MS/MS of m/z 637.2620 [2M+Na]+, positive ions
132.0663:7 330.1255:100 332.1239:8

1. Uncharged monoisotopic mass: 307.1354
2. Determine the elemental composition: C15H21N3O2S
3. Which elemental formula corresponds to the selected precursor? C30H42N6NaO4S2+
4. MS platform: Bruker timsTOF Pro 2
5. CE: 20/40/60 eV combined
6. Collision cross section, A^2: 245.5
